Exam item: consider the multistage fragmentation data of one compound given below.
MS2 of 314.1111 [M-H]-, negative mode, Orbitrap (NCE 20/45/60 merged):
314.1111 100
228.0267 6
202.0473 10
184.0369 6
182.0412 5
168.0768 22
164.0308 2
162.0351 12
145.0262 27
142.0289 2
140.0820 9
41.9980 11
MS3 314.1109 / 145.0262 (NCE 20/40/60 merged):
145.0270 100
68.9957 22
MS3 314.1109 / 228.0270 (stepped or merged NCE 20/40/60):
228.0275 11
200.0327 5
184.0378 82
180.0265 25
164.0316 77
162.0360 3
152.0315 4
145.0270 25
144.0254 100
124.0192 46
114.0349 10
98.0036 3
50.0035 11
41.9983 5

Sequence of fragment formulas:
C14H15F3N3O2-, minus C7H11N3O2 gives C7H4F3-
Formula	C14H16F3N3O2
Smiles	O=C(CNC(=O)c1cccc(C(F)(F)F)c1)NC1CCNC1
